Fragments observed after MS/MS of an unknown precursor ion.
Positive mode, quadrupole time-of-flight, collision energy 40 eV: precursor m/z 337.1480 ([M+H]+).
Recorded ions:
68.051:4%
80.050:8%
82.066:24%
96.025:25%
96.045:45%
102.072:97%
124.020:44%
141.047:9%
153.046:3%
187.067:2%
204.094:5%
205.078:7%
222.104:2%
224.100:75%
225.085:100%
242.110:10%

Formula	C16H18F2N4O2
Smiles	Cc1oncc1CN1CC(F)CC1CNC(=O)c1ccc(F)cn1
